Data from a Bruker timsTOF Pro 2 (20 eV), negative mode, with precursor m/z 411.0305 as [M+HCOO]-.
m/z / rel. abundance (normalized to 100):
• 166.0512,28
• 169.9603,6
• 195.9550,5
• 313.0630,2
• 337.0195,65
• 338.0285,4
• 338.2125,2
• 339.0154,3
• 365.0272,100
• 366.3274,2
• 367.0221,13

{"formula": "C14H15BrN4O3", "groups": "amide, alcohol, benzene ring, aryl bromide", "smiles": "O=C(NC1(CO)CCOC1)c1cn(-c2ccccc2Br)nn1"}
